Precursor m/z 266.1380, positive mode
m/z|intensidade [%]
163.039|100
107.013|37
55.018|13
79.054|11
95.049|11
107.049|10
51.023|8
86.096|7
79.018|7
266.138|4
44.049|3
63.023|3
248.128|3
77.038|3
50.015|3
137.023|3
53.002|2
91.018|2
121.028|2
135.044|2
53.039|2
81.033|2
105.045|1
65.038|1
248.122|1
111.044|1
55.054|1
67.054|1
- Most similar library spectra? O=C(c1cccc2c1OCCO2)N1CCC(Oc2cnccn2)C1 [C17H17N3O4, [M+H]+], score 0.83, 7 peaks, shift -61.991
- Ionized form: [M+H]+
- Formula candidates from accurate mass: C9H20ClN5O2 (+0.6 ppm), C8H20N5O3P (+1.3 ppm), C14H19NO4 (-2.6 ppm); 6 CHNOPSFCl formulas within 5 ppm
- Top-ranked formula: C14H19NO4
- Give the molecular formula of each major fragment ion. 163.039 C9H7O3+, 107.013 C6H3O2+, 55.018 C3H3O+
- Functional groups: amide, alcohol, benzene ring
- Identify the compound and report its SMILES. C(CN(C)C(=O)c1cccc2c1OCCO2)C(C)O
- Which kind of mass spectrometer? Orbitrap ID-X, MSn scans merged into one pseudo-MS2
- Which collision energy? merged NCE 20/30/40/60
